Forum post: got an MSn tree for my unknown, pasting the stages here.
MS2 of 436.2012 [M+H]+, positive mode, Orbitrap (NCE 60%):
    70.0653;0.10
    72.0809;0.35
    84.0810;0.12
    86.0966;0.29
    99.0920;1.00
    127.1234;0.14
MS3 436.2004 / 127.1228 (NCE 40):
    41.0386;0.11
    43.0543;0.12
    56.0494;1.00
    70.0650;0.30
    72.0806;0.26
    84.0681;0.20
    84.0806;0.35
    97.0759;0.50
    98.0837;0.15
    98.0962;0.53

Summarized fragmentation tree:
C20H30N5O4S+, minus C13H15N3O4S gives C7H15N2+
Which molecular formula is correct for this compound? C20H29N5O4S
Top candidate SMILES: CCCN1CCN(S(=O)(=O)c2cc(-c3[nH]ncc3C(=O)N3CCCC3)oc2C)CC1
Substance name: 1-({2-METHYL-5-[4-(PYRROLIDINE-1-CARBONYL)-1H-PYRAZOL-5-YL]FURAN-3-YL}SULFONYL)-4-PROPYLPIPERAZINE
